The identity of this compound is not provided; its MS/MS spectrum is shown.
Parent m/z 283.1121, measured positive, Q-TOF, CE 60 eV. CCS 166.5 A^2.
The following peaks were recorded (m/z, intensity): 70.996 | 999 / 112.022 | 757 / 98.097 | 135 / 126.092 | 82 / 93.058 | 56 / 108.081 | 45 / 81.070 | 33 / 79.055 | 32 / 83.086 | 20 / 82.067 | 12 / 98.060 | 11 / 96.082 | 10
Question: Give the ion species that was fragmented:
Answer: [M+H]+
Question: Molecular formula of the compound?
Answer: C13H18N2O3S
Question: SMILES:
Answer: n1c(CC(=O)N2CCC(C(=O)O)CC2C)csc1C
